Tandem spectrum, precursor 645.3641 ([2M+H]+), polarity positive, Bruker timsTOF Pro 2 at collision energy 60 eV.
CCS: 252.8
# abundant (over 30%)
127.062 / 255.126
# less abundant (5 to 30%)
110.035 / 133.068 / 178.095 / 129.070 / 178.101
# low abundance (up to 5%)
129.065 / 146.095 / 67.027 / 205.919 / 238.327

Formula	C19H22N4O
Fragments	255.126 C14H15N4O+; 146.095 C10H12N+; 129.070 C10H9+; 110.035 C4H4N3O+
Smiles	CC(C1CC1)n1cc(NC(=O)N2C3CCC2c2ccccc23)cn1
Name	N-[1-(1-cyclopropylethyl)-1H-pyrazol-4-yl]-11-azatricyclo[6.2.1.0,2,7]undeca-2,4,6-triene-11-carboxamide
